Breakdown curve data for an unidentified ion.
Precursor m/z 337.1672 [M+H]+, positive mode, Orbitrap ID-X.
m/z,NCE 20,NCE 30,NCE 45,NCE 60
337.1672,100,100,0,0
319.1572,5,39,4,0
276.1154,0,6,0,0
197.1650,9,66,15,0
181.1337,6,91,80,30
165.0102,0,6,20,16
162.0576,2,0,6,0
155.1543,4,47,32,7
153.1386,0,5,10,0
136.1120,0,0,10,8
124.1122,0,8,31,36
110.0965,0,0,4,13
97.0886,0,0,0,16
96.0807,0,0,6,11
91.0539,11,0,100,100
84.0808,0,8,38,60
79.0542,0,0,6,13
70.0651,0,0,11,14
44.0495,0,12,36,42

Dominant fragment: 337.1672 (C18H26ClN2O2+) at low energy, 91.0539 (C7H7+) at high energy.
Question: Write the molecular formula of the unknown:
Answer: C18H25ClN2O2
Question: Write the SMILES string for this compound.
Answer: C(C(=O)N1CCCC1C1CCCN1C)C(O)c1ccc(Cl)cc1
